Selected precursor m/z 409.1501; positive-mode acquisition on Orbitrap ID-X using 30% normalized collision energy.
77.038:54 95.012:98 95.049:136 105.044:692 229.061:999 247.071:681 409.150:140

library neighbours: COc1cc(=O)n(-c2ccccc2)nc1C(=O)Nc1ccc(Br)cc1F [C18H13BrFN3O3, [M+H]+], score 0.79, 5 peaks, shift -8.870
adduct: [M+H]+
neutral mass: 408.1434
formula: C21H20N4O5
precursor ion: C21H21N4O5+
fragments: 229.061 C12H9N2O3+; 105.044 C6H5N2+; 95.012 C5H3O2+; 77.038 C6H5+
groups: amide, methoxy, benzene ring, piperazine, furan
smiles: COc1cc(=O)n(-c2ccccc2)nc1C(=O)N1CCN(C(=O)c2ccco2)CC1
